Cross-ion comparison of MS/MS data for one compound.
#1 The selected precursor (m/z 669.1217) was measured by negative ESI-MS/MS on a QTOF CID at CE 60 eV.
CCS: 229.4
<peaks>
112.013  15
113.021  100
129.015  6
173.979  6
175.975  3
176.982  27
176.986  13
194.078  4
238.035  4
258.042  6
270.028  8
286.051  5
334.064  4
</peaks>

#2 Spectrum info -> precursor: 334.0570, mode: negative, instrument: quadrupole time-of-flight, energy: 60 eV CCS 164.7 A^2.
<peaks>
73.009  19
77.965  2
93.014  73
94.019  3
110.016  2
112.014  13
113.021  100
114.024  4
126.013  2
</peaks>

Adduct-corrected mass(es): 335.0645 from 669.1217 as [2M-H]-; 335.0643 from 334.0570 as [M-H]-.
{"formula": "C13H15F2NO5S", "fragments": "from the [M-H]- precursor, 113.021 C6H3F2-, 112.014 C6H2F2-, 93.014 C6H2F-, 73.009 C6H-", "smiles": "Fc1c(F)cccc1S(=O)(=O)N1CCCC1(COC)C(=O)O"}
